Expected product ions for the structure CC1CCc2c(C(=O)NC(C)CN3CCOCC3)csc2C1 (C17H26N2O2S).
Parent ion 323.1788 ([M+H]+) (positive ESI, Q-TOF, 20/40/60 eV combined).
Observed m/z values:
strong (>30%): 236.112 [C13H18NOS+] 179.054 [C10H11OS+] 323.179 [C17H27N2O2S+]
medium (5-30%): 151.059 [C9H11S+] 117.071
weak (<5%): 128.108 [C7H14NO+] 97.012 [C5H5S+] 123.027 [C7H7S+] 115.055 149.043 [C9H9S+] 136.034 [C8H8S+]
CCS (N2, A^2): 181.4
